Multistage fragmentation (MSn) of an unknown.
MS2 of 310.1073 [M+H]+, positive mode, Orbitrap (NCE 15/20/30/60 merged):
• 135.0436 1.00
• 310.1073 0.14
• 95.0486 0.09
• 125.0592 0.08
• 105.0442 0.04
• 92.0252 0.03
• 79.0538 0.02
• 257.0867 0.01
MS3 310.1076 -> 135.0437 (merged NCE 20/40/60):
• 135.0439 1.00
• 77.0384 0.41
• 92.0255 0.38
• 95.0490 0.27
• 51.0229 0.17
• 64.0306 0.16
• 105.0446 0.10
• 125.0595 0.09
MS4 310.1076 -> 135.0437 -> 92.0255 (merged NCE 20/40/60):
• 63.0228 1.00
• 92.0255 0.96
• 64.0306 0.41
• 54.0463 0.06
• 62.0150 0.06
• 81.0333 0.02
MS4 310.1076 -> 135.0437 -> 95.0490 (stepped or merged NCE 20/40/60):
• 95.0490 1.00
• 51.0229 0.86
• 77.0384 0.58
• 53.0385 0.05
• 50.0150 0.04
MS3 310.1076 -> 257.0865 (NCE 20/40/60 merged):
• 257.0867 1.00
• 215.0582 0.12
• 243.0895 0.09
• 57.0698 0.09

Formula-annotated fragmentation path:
C18H16NO4+ -(C10H9NO2)-> C8H7O2+ -(C2H3O)-> C6H4O+
C18H16NO4+ -(C10H9NO2)-> C8H7O2+ -(C2O)-> C6H7O+
MolecularFormula: C18H15NO4
SMILES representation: COc1ccc(C(=O)Oc2cc(=O)n(C)c3ccccc23)cc1
